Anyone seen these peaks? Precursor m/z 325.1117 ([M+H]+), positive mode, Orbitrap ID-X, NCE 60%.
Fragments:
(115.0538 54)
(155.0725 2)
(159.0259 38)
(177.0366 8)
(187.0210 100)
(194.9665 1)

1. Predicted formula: C17H16N4OS
2. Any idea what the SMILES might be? O=C(c1ccc(-c2ccsc2)cc1)N1CCC(n2ccnn2)C1
